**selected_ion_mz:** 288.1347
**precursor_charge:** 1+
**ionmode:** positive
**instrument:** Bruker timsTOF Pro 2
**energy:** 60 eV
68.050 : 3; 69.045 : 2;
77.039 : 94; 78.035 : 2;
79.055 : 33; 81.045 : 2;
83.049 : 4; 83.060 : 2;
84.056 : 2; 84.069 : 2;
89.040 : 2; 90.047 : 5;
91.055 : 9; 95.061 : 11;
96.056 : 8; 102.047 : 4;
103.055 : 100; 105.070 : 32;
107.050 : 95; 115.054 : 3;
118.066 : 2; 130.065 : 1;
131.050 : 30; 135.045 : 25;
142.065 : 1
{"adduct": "[M+H]+", "formula": "C15H17N3O3", "smiles": "CCn1cc(NC(=O)CCc2ccc(C(=O)O)cc2)cn1"}
